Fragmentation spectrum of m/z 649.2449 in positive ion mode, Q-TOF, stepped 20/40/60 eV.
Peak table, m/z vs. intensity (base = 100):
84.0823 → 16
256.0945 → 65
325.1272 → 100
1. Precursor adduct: [2M+H]+
2. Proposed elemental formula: C15H15F3N4O
3. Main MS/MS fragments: 325.1272 C15H16F3N4O+; 256.0945 C13H13F3NO+; 84.0823 C5H10N+
4. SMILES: C(=O)(Cc1cc(F)c(F)cc1F)N1CCC(n2ccnn2)CC1
